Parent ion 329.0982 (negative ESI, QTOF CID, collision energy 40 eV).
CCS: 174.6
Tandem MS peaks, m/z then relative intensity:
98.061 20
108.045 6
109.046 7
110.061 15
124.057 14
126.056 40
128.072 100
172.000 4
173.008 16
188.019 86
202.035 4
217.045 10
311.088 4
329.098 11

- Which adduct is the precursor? [M-H]-
- Neutral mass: 330.1050
- Neutral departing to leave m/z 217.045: C6H8O2
- Top-ranked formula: C14H19FN2O4S
- Structural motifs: amide, sulfonamide, benzene ring, aryl fluoride
- Resolved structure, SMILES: Cc1ccc(S(=O)(=O)NCC2(C(N)=O)CCOCC2)cc1F
